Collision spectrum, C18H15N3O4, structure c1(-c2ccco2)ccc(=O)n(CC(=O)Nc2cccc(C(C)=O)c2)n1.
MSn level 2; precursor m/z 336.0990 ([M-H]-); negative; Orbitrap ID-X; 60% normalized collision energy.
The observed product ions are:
- 41.9980/66 [CNO-]
- 93.0213/21 [C5H3NO-]
- 119.0369/54 [C7H5NO-]
- 120.0447/42 [C7H6NO-]
- 146.0238/32 [C8H4NO2-]
- 147.0317/999 [C8H5NO2-]
